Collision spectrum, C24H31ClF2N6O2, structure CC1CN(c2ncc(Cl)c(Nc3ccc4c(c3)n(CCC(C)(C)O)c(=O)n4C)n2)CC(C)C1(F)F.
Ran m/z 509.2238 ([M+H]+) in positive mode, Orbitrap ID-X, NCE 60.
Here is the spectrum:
S [30-100%]: 69.0699 [C5H9+], 288.0652 [C13H11ClN5O+], 303.0761 [C13H12ClN6O+], 395.1387 [C20H20ClN6O+]. M [5-30%]: 108.0809 [C7H10N+], 304.0839, 333.0865, 415.1447 [C20H21ClFN6O+].
